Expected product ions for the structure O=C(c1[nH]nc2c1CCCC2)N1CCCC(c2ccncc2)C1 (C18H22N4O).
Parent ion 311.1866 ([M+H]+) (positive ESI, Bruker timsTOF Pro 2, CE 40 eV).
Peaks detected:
MZ	120.081	130.066	131.073	132.081	144.081	146.097	149.071	163.123
Relative intensity	0.29	0.04	0.05	0.04	0.04	0.22	1.00	0.04
annotation	C8H10N+	C9H8N+	C9H9N+	C9H10N+	C10H10N+	C10H12N+	C8H9N2O+	C10H15N2+
Collision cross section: 180.5
